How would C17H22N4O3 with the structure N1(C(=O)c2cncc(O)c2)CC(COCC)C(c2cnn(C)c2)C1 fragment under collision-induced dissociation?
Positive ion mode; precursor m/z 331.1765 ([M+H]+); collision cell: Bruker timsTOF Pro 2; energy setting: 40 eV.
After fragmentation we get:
dominant [>30%]: m/z 94.029 [C5H4NO+]	122.024 [C6H4NO2+]
intermediate [5-30%]: m/z 95.060 [C5H7N2+]	96.044 [C5H6NO+]	124.040 [C6H6NO2+]	135.092 [C8H11N2+]	147.092 [C9H11N2+]	162.104 [C9H12N3+]
CCS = 180.6
